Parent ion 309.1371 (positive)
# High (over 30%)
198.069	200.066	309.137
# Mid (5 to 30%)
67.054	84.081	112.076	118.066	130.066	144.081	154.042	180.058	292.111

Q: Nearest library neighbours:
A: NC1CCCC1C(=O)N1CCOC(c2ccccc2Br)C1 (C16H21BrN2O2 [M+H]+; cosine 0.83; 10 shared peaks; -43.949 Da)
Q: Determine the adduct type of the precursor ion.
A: [M+H]+
Q: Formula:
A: C16H21ClN2O2
Q: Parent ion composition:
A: C16H22ClN2O2+
Q: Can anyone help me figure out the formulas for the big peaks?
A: 198.069 C10H13ClNO+, 112.076 C6H10NO+, 84.081 C5H10N+
Q: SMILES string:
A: NC1CCCC1C(=O)N1CCOC(c2ccccc2Cl)C1
Q: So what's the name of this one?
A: 2-[2-(2-chlorophenyl)morpholine-4-carbonyl]cyclopentan-1-amine
Q: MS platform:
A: Bruker timsTOF Pro 2
Q: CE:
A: 20/40/60 eV combined
Q: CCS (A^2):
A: 173.3
